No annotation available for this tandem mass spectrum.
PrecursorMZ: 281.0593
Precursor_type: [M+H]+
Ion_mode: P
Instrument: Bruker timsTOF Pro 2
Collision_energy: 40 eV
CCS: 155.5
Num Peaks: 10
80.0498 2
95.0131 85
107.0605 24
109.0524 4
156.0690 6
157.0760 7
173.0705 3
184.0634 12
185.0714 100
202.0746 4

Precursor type [M+H]+; M(neutral) = 281.0593 - 1.0073 = 280.0520 Da.
Elemental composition C12H12N2O4S (+0.9 ppm, RDBE 8), picked from 51 formulas within 10 ppm.
Reading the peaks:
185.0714 C11H9N2O+, loss of CH4O3S
184.0634 C11H8N2O+, loss of CH5O3S
157.0760 C10H9N2+, loss of C2H4O4S
107.0605 C6H7N2+, loss of C6H6O4S
95.0131 C5H3O2+, loss of C7H10N2O2S
Observed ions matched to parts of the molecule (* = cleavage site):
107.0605 *Nc1ccccc1N*
95.0131 *C(=O)c1ccco1
The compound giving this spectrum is N-(2-methanesulfonamidophenyl)furan-2-carboxamide, C12H12N2O4S, SMILES CS(=O)(=O)Nc1ccccc1NC(=O)c1ccco1.
